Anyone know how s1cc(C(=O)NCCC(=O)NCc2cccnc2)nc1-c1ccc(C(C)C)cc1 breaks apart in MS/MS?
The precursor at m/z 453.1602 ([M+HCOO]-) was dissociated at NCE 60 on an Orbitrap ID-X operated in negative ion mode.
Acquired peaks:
strong (>30%): 41.9981 [CNO-] 44.9977
medium (5-30%): 56.9799 106.0657 161.0713 [C9H9N2O-]
weak (<5%): 149.0714 [C8H9N2O-] 202.0690 [C12H12NS-]
